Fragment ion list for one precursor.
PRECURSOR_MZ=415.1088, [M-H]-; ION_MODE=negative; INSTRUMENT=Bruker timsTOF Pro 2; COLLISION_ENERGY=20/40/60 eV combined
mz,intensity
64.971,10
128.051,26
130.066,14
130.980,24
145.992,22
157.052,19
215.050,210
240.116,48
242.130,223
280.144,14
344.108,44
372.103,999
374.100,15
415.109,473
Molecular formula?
C19H20N4O5S
Functional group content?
amide, sulfonamide, benzene ring, indole, piperazine, furan
Propose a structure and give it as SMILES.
NC(=O)c1ccc(S(=O)(=O)N2CCN(C(=O)Cc3c[nH]c4ccccc34)CC2)o1
